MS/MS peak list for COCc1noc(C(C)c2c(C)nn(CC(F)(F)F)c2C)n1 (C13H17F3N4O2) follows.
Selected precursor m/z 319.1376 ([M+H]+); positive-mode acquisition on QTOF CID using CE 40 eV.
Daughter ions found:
> peak_mz:124.038 | rel:2.8
> peak_mz:135.093 | rel:5.3
> peak_mz:165.083 | rel:3.9
> peak_mz:185.090 | rel:5.3
> peak_mz:205.095 | rel:100.0
